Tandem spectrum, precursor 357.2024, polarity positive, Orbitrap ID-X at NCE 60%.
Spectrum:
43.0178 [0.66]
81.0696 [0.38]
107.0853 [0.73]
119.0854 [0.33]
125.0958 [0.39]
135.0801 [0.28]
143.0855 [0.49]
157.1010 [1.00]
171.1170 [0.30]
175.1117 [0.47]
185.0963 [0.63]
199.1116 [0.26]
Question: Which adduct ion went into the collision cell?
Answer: [M+NH4]+
Question: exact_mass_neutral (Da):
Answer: 339.1682
Question: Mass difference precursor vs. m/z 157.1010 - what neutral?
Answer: C5H16N2O6
Question: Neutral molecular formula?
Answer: C17H25NO6
Question: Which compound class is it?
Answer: Piperidinones
Question: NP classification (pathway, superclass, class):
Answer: Alkaloids / Lysine alkaloids / Piperidine alkaloids
Question: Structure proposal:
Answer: CC(=O)OC1(C)CC(C)C(=O)C(C(O)CC2CC(=O)NC(=O)C2)C1
Question: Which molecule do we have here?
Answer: Acetoxycycloheximide
